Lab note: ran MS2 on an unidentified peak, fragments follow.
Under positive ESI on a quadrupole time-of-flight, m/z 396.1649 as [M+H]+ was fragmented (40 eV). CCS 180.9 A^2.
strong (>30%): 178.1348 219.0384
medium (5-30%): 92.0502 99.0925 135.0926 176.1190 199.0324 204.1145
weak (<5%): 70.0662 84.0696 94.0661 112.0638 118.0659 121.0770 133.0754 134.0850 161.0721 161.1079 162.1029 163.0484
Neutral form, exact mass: 395.1569
Looking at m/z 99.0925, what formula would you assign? C5H11N2+
Identify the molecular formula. C18H20F3N5O2
SMILES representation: C1CN(C(=O)Nc2cccn(CC(F)(F)F)c2=O)CCN1Cc1ccccn1
